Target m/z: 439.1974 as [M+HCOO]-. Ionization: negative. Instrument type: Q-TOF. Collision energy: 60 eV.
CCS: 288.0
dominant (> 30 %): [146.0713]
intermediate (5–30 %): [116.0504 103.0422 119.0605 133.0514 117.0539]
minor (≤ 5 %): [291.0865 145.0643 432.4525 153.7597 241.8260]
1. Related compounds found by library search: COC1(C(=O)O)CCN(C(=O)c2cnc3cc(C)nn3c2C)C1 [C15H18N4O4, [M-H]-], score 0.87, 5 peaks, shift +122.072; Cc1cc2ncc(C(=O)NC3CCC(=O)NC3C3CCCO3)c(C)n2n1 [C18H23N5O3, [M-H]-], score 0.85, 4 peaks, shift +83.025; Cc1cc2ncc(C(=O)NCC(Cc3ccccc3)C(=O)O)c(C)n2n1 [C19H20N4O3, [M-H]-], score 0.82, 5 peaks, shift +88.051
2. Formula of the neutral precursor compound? C22H26N4O3
3. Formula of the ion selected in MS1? C23H27N4O5-
4. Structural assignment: Cc1cc2ncc(C(=O)NC(c3ccc4c(c3)OCCCO4)C(C)C)c(C)n2n1
